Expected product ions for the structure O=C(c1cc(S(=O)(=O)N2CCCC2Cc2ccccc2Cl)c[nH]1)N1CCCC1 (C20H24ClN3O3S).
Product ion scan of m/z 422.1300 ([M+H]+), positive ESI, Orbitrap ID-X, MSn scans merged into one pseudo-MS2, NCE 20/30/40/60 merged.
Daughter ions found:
strong (>30%): 227.049 179.082 196.089 70.065 125.015
medium (5-30%): 194.073 66.034 163.087 422.130 53.002 72.081 98.060
